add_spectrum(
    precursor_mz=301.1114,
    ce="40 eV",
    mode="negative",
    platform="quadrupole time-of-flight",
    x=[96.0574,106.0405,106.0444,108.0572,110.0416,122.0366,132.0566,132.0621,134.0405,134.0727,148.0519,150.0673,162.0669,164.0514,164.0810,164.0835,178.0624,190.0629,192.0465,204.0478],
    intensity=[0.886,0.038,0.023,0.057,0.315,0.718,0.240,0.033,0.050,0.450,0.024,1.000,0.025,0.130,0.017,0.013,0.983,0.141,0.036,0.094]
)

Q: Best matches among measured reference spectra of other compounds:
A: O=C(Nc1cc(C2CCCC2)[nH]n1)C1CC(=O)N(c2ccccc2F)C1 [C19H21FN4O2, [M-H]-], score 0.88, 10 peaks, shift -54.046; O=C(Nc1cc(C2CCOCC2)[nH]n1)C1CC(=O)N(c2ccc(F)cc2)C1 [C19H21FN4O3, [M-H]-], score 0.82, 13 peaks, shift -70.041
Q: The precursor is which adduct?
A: [M-H]-
Q: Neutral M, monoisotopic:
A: 302.1179
Q: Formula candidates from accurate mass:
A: C15H15FN4O2 (+2.6 ppm), C13H20FN2O3P (-2.9 ppm), C7H20ClFN8S (-5.8 ppm); 42 CHNOPSFCl formulas within 10 ppm
Q: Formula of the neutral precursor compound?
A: C15H15FN4O2
Q: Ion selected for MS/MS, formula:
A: C15H14FN4O2-
Q: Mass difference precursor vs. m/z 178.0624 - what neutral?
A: C7H6FN
Q: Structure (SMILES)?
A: Cc1cc(NC(=O)C2CC(=O)N(c3ccc(F)cc3)C2)[nH]n1
Q: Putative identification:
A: 1-(4-fluorophenyl)-N-(3-methyl-1H-pyrazol-5-yl)-5-oxopyrrolidine-3-carboxamide
